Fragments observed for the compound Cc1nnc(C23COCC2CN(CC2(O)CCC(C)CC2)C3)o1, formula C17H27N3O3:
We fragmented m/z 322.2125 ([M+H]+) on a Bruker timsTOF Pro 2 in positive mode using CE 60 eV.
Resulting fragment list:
67.0548 (23) <C5H7+> / 79.0550 (22) <C6H7+> / 80.0502 (15) <C5H6N+> / 81.0344 (100) <C5H5O+> / 81.0709 (26) <C6H9+> / 94.0660 (16) <C6H8N+> / 95.0137 (18) / 108.0451 (46) <C6H6NO+> / 109.1023 (26) <C8H13+> / 122.0607 (9) <C7H8NO+> / 124.0766 (10) <C7H10NO+> / 135.0562 (42) <C7H7N2O+> / 137.0712 (17) <C7H9N2O+> / 154.0982 (13) <C7H12N3O+> / 163.0507 (10) <C8H7N2O2+> / 165.0666 (42) <C8H9N2O2+>
